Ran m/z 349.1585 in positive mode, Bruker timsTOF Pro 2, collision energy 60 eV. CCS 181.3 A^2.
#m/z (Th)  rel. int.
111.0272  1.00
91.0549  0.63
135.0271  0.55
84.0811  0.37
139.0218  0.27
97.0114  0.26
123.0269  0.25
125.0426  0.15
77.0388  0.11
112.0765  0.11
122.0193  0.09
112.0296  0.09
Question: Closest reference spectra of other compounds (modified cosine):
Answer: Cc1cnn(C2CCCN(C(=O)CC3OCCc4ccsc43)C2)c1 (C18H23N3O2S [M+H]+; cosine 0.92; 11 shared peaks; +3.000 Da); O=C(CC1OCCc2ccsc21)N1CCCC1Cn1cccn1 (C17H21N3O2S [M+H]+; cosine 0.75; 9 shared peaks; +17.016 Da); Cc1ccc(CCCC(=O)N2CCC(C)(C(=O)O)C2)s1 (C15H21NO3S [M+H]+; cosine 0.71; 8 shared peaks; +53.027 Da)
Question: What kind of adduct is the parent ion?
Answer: [M+H]+
Question: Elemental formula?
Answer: C18H24N2O3S
Question: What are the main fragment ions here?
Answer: 135.0271 C8H7S+; 111.0272 C6H7S+; 84.0811 C5H10N+
Question: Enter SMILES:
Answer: C(=O)(CC1OCCc2ccsc21)N1CCCC(C(=O)NC2CC2)C1
